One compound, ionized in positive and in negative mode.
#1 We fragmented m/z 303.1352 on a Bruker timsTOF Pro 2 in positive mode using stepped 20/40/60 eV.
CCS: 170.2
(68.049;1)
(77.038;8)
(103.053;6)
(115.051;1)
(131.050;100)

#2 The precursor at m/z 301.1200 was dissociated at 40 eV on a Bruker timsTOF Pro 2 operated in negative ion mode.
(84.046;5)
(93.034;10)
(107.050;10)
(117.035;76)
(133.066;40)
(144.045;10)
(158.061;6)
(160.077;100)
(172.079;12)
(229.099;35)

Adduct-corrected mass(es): 302.1279 from 303.1352 as [M+H]+, 302.1273 from 301.1200 as [M-H]-.
FORMULA	C16H18N2O4
FRAGMENTS	from the [M+H]+ precursor, 131.050 C9H7O+; 103.053 C8H7+; 77.038 C6H5+
SMILES	CN(Cc1cc2ccccc2o1)C(=O)C1CCC(C(=O)O)N1
